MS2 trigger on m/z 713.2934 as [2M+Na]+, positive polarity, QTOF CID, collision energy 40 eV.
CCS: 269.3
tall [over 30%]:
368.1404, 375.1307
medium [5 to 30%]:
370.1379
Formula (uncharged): C18H23N3O2S. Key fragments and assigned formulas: 368.1404 C18H23N3NaO2S+.
